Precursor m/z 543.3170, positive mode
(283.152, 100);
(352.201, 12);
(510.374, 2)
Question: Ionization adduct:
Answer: [2M+Na]+
Question: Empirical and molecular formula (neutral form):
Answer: C14H20N4O
Question: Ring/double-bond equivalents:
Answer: 7
Question: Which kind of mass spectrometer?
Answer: Bruker timsTOF Pro 2
Question: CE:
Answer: 20/40 eV combined
Question: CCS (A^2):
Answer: 222.2
